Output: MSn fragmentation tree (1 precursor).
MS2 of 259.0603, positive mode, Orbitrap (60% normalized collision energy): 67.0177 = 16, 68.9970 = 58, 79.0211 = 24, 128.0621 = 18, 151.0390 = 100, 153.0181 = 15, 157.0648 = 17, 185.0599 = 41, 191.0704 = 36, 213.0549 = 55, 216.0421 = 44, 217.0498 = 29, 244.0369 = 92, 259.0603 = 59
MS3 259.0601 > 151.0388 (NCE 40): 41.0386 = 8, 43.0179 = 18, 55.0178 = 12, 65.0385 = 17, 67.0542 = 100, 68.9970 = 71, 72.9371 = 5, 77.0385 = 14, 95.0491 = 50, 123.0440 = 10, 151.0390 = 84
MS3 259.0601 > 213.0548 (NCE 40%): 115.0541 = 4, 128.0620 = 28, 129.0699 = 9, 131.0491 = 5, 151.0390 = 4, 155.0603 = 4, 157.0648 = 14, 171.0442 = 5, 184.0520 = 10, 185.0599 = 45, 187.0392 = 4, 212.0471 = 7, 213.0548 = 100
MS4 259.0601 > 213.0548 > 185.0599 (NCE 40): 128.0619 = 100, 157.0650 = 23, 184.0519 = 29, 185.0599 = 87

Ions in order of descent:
C14H11O5+ -(CH2O2)-> C13H9O3+ -(CO)-> C12H9O2+
Adduct: [M+H]+
Formula: C14H10O5
Np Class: Polyketides > Xanthones > Methyl xanthones
Smiles: c12cc(O)cc(C)c1c(=O)c1c(O)cc(O)cc1o2
Name: Norlichexanthone
